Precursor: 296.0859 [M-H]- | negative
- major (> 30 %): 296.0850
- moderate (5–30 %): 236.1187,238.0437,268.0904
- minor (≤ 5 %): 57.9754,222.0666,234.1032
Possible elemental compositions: C16H15N3OS (-1.4 ppm), C13H13F2N3O3 (+2.3 ppm), C11H15F4N3S (+3.0 ppm), C9H12FN9S (+3.8 ppm), C9H17F5NO2P (+4.9 ppm); 17 CHNOPSFCl formulas within 5 ppm
Predicted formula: C16H15N3OS
IHD? 11
State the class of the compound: Organoheterocyclic compounds > Benzoxazines
Proposed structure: Cn1c(C#N)ccc1-c1ccc2c(c1)C(C)(C)OC(=S)N2
Name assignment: Tanaproget
MS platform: Orbitrap ID-X
Energy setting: NCE 20
